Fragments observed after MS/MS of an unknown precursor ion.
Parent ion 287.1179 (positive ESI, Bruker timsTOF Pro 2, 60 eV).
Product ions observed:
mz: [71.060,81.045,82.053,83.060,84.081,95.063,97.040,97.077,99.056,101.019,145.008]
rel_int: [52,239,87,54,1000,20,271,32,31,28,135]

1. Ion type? [M+H]+
2. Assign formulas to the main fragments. 145.008 C4H5N2O2S+, 97.077 C5H9N2+, 97.040 C4H5N2O+, 84.081 C5H10N+, 83.060 C4H7N2+, 82.053 C4H6N2+, 81.045 C4H5N2+, 71.060 C3H7N2+
3. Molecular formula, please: C11H18N4O3S
4. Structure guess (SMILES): CC(C)C1C(=O)NCCN1S(=O)(=O)c1ccnn1C
